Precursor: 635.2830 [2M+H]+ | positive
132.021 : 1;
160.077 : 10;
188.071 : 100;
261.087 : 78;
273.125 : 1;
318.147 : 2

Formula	C16H19N3O4
Precursor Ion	C32H39N6O8+
Fragments	261.087 C13H13N2O4+, 188.071 C11H10NO2+, 160.077 C10H10NO+
Smiles	NC(=O)C1CN(C(=O)c2ccc(C(=O)NC3CC3)cc2)CCO1
Instrument	Bruker timsTOF Pro 2
Collision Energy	60 eV
Ccs	239.9
